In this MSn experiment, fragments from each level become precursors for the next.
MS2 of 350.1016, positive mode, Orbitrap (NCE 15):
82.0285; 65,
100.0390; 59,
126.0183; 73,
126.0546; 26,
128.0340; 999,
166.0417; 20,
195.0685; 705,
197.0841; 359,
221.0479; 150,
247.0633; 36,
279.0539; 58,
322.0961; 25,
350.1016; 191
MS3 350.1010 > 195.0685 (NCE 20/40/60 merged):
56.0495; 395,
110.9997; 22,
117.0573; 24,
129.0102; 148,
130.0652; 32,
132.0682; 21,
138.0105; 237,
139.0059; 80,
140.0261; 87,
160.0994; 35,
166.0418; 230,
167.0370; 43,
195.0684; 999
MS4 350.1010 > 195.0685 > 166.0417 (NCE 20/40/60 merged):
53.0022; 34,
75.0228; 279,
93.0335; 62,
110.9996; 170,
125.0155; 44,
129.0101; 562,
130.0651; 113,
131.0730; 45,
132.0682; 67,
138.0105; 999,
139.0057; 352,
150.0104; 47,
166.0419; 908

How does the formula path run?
C15H17ClN5O3+ -(C5H5N3O3)-> C10H12ClN2+ -(CH3N)-> C9H9ClN+
adduct	[M+H]+
formula	C15H16ClN5O3
smiles	n1(CC(=O)O)cc(C(=O)N2CCN(c3cccc(Cl)c3)CC2)nn1
